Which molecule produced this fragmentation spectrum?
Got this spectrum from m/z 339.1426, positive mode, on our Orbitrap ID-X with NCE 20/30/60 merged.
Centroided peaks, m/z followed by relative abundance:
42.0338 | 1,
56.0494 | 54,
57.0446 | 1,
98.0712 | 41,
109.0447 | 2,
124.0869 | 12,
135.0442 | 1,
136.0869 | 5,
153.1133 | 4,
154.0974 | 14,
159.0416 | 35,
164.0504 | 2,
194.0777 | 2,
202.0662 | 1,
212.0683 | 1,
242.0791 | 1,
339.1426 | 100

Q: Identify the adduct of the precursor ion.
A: [M+H]+
Q: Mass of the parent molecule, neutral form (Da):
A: 338.1354
Q: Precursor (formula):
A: C16H18F3N4O+
Q: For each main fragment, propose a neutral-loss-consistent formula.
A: 159.0416 C8H6F3+, 98.0712 C4H8N3+, 56.0494 C3H6N+
Q: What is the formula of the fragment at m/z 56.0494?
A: C3H6N+
Q: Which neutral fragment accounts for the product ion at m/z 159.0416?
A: C8H12N4O
Q: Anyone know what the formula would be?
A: C16H17F3N4O
Q: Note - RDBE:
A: 9
Q: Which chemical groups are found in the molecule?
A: amide, benzene ring, trifluoromethyl
Q: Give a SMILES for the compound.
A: Cc1nc(C)n(C2CN(C(=O)Cc3ccccc3C(F)(F)F)C2)n1
